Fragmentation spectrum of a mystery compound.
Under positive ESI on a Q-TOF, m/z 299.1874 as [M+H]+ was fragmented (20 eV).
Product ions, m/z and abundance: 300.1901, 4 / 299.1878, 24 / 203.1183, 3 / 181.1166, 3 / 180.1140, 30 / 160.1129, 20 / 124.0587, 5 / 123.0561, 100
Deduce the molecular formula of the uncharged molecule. C17H22N4O. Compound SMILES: Cc1nn(C)cc1C(=O)N1Cc2ccccc2N(C)CC1C.
